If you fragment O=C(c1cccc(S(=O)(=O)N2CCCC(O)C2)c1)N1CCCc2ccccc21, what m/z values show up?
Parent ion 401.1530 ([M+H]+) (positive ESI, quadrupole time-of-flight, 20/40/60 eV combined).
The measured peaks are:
#1 105.0340   2
#2 182.0612   10
#3 210.0924   100
#4 235.0999   3
#5 236.1081   13
#6 286.0902   4
#7 329.0964   5
#8 383.1435   58
#9 401.1541   48
Ion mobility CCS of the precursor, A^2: 192.9
